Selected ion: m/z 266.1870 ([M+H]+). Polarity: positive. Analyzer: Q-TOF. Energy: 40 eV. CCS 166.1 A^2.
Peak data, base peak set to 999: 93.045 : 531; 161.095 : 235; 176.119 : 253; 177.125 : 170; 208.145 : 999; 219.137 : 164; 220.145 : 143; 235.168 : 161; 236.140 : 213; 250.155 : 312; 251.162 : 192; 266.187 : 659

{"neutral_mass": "265.1790", "precursor_ion": "C14H24N3O2+", "fragments": "250.155 C13H20N3O2+, 236.140 C12H18N3O2+, 208.145 C11H18N3O+, 176.119 C10H14N3+, 93.045 C5H5N2+", "formula": "C14H23N3O2", "rdbe": "5", "groups": "alcohol; methoxy; pyrimidine", "smiles": "COCc1cc(N2CC(CO)C2)nc(C(C)(C)C)n1"}
